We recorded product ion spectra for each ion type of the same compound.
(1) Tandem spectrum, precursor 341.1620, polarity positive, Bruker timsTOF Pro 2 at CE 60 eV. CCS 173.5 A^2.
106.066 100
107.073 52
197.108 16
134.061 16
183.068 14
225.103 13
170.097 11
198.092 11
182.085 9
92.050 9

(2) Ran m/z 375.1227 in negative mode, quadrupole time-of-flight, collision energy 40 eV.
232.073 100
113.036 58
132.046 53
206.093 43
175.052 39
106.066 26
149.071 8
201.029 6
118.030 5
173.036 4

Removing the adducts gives 340.1547 from 341.1620 as [M+H]+, 340.1533 from 375.1227 as [M+Cl]-.
Formula	C18H20N4O3
Fragments	from the [M+Cl]- precursor, 232.073 C11H10N3O3-, 206.093 C10H12N3O2-, 175.052 C9H7N2O2-, 132.046 C8H6NO-, 113.036 C4H5N2O2-
Smiles	CNC(=O)CNC(=O)c1cccc(NC(=O)Cc2ccc(C)nc2)c1
